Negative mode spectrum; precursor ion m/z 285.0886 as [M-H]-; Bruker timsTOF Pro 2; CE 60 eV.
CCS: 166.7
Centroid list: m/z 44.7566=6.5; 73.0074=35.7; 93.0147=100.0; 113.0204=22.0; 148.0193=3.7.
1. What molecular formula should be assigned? C13H16F2N2OS
2. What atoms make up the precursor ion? C13H15F2N2OS-
3. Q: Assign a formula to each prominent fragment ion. 113.0204 C6H3F2-; 93.0147 C6H2F-; 73.0074 C6H-
4. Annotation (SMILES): O=C(NCc1cc(F)ccc1F)NC1CCSCC1
5. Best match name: 3-[(2,5-difluorophenyl)methyl]-1-(thian-4-yl)urea
